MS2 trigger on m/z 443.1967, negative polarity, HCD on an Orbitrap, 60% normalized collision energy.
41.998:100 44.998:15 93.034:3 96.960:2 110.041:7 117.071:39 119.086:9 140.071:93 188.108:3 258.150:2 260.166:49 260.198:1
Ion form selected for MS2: [M+HCOO]-. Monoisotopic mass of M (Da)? 398.2006. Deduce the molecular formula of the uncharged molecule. C23H27FN2O3. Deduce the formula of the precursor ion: C24H28FN2O5-. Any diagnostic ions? 41.998 = cyanate. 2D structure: CCC(C(=O)NC1CCCC(OC(=O)Nc2ccc(F)cc2)C1)c1ccccc1.
